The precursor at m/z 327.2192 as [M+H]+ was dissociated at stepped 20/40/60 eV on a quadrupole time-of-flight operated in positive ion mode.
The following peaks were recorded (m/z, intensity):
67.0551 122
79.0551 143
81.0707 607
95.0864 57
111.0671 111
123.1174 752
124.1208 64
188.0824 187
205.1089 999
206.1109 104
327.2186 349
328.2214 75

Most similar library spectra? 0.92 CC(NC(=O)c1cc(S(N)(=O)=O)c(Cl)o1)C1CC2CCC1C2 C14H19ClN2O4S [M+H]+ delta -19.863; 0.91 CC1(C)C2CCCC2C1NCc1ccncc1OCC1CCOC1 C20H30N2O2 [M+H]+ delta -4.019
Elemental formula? C19H26N4O
Elemental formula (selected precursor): C19H27N4O+
What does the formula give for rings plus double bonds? 9
Functional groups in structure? secondary amine, benzene ring
Assigned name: rac-(1R,5S)-7,7-dimethyl-N-{[3-(phenoxymethyl)-1H-1,2,4-triazol-5-yl]methyl}bicyclo[3.2.0]heptan-6-amine
Proposed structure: [nH]1nc(COc2ccccc2)nc1CNC1C2CCCC2C1(C)C
